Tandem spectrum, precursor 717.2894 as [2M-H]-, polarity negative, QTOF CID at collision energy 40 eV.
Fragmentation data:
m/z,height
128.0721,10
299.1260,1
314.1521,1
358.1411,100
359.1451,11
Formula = C18H21N3O5
Smiles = COc1ccc(-c2noc(CCC(=O)N3CCC(C)(C(=O)O)C3)n2)cc1
